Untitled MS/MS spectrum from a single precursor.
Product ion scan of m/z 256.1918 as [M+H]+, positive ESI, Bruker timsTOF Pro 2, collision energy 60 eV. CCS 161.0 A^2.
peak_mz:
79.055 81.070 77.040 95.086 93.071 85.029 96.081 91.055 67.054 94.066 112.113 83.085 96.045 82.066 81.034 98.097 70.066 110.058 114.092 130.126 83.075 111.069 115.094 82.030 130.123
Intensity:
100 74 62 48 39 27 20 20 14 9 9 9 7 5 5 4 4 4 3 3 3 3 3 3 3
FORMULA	C14H25NO3
SMILES	O1CCCC1CCC(=O)N1CCC(CO)CC1C
